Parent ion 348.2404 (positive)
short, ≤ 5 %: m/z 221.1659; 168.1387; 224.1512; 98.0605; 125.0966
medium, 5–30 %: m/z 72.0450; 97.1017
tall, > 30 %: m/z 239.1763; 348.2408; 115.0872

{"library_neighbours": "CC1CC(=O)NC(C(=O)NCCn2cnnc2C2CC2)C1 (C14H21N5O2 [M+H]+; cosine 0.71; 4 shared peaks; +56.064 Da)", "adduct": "[M+H]+", "candidate_formulas": "C17H34ClN3O2 (-2.4 ppm), C18H29N5O2 (+2.9 ppm), C13H30ClN9 (+5.3 ppm); 13 CHNOPSFCl formulas within 10 ppm", "formula": "C18H29N5O2", "precursor_ion": "C18H30N5O2+", "smiles": "CC(NC(=O)CC1CCCCC1)C(=O)NCCn1cnnc1C1CC1", "instrument": "Bruker timsTOF Pro 2", "collision_energy": "20/40/60 eV combined", "ccs": "185.4"}
